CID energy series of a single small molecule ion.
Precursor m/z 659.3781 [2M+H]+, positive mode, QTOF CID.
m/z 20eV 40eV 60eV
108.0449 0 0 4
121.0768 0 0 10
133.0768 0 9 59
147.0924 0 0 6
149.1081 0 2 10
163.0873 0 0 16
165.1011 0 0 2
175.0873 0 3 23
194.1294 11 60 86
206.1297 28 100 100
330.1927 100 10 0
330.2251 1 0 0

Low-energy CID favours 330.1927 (C17H24N5O2+), whereas high-energy CID favours 206.1297 (C11H16N3O+).
1. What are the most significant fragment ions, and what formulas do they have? 330.1927 C17H24N5O2+; 206.1297 C11H16N3O+; 194.1294 C10H16N3O+; 175.0873 C10H11N2O+; 163.0873 C9H11N2O+; 133.0768 C8H9N2+
2. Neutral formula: C17H23N5O2
3. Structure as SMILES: Cc1cc[nH]c1C(=O)NCC1CCC(=O)N(C)C1c1cnn(C)c1
